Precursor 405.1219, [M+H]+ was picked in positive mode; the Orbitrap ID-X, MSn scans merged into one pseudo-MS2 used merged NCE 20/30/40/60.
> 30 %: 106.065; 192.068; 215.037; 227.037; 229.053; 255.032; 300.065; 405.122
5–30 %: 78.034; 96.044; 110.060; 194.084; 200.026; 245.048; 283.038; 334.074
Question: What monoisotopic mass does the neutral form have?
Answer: 404.1152
Question: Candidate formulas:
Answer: C13H21ClN8O3S (+0.1 ppm), C19H21FN4OS2 (+1.3 ppm), C21H17ClN6O (-1.5 ppm); 93 CHNOPSFCl formulas within 5 ppm
Question: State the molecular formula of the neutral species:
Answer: C21H17ClN6O
Question: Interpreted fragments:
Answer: 300.065 C14H11ClN5O+; 283.038 C14H8ClN4O+; 106.065 C7H8N+
Question: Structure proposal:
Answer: CC(NC(=O)c1nnn(-c2ccccc2Cl)c1-c1ccccn1)c1cccnc1
